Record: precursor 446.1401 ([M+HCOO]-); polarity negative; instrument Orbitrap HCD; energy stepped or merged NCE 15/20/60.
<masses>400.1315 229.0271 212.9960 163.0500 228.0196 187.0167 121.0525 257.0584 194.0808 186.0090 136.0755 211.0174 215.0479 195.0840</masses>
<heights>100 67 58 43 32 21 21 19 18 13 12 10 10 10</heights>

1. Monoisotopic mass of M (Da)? 401.1409
2. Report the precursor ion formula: C21H24N3O6S-
3. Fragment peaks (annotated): 211.0174 C8H7N2O3S-
4. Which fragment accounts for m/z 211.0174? C8H7N2O3S-
5. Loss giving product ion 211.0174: C13H17NO3
6. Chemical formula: C20H23N3O4S
7. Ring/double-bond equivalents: 11
8. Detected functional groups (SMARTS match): amide, sulfonamide, benzene ring, indole
9. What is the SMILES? CCOc1ccc(NC(C)=O)cc1S(=O)(=O)NCCc1c[nH]c2ccccc12
